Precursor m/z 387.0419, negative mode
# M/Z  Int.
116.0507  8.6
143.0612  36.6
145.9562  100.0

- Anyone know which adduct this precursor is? [M-H]-
- From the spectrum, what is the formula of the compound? C18H14Cl2N4O2
- Title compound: 3,5-dichloro-N-{1-[(4-cyanophenyl)methyl]-2-oxopyrrolidin-3-yl}pyridine-4-carboxamide
- Annotated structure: n1cc(Cl)c(C(=O)NC2CCN(Cc3ccc(C#N)cc3)C2=O)c(Cl)c1
- Instrument: Bruker timsTOF Pro 2
- Which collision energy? 40 eV
- Collision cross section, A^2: 186.4
